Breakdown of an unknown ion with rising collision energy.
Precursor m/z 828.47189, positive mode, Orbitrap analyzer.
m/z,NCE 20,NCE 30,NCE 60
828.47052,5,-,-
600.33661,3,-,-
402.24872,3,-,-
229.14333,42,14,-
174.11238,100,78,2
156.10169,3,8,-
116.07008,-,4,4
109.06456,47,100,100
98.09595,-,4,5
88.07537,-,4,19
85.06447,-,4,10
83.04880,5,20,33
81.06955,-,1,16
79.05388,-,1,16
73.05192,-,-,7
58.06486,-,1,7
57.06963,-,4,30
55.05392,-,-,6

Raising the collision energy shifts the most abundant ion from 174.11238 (C8H16NO3+) to 109.06456 (C7H9O+).
1. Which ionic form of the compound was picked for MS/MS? [M+H]+
2. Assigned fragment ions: 229.14333 C12H21O4+, 174.11238 C8H16NO3+, 109.06456 C7H9O+, 88.07537 C4H10NO+, 83.04880 C5H7O+, 81.06955 C6H9+, 79.05388 C6H7+, 57.06963 C4H9+
3. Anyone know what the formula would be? C42H69NO15
4. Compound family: Organooxygen compounds / Carbohydrates and carbohydrate conjugates
5. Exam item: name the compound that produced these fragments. josamycin
6. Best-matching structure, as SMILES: COC1C(OC(C)=O)CC(=O)OC(C)CC=CC=CC(O)C(C)CC(CC=O)C1OC1OC(C)C(OC2CC(C)(O)C(OC(=O)CC(C)C)C(C)O2)C(N(C)C)C1O
